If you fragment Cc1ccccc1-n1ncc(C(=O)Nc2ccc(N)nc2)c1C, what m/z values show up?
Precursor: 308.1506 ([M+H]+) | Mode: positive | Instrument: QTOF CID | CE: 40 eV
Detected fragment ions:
93.0455;3 [C5H5N2+] 110.0719;25 [C5H8N3+] 111.0560;7 [C5H7N2O+] 119.0246;8 [C6H3N2O+] 130.0655;4 132.0817;10 136.0514;69 [C6H6N3O+] 171.0921;4 [C11H11N2+] 173.1081;8 [C11H13N2+] 199.0870;100 [C12H11N2O+] 291.1233;5 [C17H15N4O+] 308.1509;12 [C17H18N5O+]
